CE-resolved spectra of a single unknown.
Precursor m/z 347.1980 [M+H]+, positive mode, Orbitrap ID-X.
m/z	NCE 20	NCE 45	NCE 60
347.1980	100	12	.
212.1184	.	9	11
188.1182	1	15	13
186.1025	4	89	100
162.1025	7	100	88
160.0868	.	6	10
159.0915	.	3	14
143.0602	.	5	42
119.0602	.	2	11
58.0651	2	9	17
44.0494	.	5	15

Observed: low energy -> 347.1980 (C20H23N6+) base peak; high energy -> 186.1025 (C11H12N3+) base peak.
{"formula": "C20H22N6", "smiles": "Cc1nc2ccccc2nc1N1CCN(c2ccc(C3CC3)nn2)CC1", "name": "2-[4-(6-Cyclopropylpyridazin-3-yl)piperazin-1-yl]-3-methylquinoxaline"}
